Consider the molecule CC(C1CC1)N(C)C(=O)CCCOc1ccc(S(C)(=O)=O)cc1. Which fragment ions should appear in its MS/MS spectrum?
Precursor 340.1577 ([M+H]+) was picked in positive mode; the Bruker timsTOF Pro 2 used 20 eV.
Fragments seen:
strong (>30%): 100.076 [C5H10NO+] 272.096 [C12H18NO4S+] 340.158 [C17H26NO4S+]
medium (5-30%): 100.112 [C6H14N+] 168.139 [C10H18NO+] 241.053 [C11H13O4S+]
weak (<5%): 69.070 [C5H9+] 173.027 [C7H9O3S+] 254.085 [C12H16NO3S+] 274.093
Ion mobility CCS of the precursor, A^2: 190.9
